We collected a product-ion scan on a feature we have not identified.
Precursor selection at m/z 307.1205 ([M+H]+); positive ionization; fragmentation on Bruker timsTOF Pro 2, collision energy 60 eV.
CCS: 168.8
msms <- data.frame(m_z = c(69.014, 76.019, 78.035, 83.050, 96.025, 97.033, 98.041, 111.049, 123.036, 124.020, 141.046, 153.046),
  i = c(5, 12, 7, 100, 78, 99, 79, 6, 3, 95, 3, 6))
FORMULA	C14H15FN4O3
SMILES	Cc1noc(C2OCCC2CNC(=O)c2ccncc2F)n1
